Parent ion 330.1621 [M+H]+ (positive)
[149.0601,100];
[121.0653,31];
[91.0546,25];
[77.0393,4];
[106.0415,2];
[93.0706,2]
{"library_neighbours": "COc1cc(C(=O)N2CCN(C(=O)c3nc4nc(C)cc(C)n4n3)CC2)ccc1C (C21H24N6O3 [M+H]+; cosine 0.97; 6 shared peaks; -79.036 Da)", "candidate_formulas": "C18H20FN3O2 (+2.6 ppm), C11H28N3O4PS (+3.1 ppm), C10H19N9O4 (-3.6 ppm), C13H29ClNO4P (+7.7 ppm), C13H18F3N7 (-8.4 ppm); 42 CHNOPSFCl formulas within 10 ppm", "formula": "C18H20FN3O2", "fragments": "149.0601 C9H9O2+; 121.0653 C8H9O+; 91.0546 C7H7+", "rdbe": "10", "smiles": "COc1cc(C(=O)N2CCN(c3ncccc3F)CC2)ccc1C", "name": "1-(3-fluoropyridin-2-yl)-4-(3-methoxy-4-methylbenzoyl)piperazine", "instrument": "Bruker timsTOF Pro 2", "collision_energy": "40 eV", "ccs": "174.2"}
